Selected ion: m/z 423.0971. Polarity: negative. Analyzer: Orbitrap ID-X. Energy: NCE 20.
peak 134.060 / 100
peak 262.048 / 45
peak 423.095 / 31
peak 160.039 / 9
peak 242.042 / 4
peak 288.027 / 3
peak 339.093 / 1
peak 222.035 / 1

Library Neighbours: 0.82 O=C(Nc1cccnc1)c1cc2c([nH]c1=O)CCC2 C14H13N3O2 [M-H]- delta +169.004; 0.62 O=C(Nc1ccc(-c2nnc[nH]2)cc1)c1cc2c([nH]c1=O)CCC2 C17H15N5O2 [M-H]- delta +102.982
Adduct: [M-H]-
Candidate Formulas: C20H16F4N2O4 (-0.6 ppm), C14H24ClF3N2O5S (-0.7 ppm), C28H21ClS (-2.1 ppm), C18H16ClF3N6O (+4.1 ppm); 134 CHNOPSFCl formulas within 5 ppm
Formula: C20H16F4N2O4
Smiles: CC(=O)c1ccc(NC(=O)C(F)(F)C(F)(F)C(=O)Nc2ccc(C(C)=O)cc2)cc1
